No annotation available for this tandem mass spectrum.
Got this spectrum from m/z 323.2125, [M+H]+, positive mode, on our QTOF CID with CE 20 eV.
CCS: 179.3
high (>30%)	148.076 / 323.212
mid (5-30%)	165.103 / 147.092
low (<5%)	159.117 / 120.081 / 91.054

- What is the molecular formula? C21H26N2O
- Propose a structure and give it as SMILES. O=C(CCCc1ccccn1)NC1(Cc2ccccc2)CCCC1
